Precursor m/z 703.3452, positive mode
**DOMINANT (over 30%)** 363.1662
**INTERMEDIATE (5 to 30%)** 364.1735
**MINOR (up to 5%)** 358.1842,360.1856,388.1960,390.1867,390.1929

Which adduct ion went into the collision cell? [2M+Na]+. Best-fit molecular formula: C20H24N2O3. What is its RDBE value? 10. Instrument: Bruker timsTOF Pro 2. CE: 40 eV. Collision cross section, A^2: 270.1.
